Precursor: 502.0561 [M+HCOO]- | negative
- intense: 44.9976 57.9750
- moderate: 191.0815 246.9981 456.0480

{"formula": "C18H17F2N3O5S2", "name": "N-(2,4-Dimethoxybenzyl)-2,5-difluoro-4-(hydroxymethyl)-N-(1,2,4-thiadiazol-5-yl)benzenesulfonamide", "smiles": "COc1ccc(CN(c2ncns2)S(=O)(=O)c2cc(F)c(CO)cc2F)c(OC)c1", "instrument": "Orbitrap ID-X", "collision_energy": "NCE 20"}
